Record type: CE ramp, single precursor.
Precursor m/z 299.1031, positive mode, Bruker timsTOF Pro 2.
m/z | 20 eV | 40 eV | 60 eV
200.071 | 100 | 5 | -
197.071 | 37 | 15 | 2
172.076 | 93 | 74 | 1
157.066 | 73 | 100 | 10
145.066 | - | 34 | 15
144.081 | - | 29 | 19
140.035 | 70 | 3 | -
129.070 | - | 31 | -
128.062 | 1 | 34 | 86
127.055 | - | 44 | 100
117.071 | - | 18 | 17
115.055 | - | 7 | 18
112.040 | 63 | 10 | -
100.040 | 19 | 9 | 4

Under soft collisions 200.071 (C12H10NO2+) leads; under hard collisions 127.055 (C10H7+) leads.
{"adduct": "[M+H]+", "fragments": "200.071 C12H10NO2+; 172.076 C11H10NO+; 145.066 C10H9O+; 144.081 C10H10N+; 140.035 C6H6NO3+; 129.070 C10H9+; 128.062 C10H8+; 127.055 C10H7+", "formula": "C16H14N2O4", "smiles": "Cc1cc(OCC(=O)Nc2ccc(O)c3ccccc23)no1"}
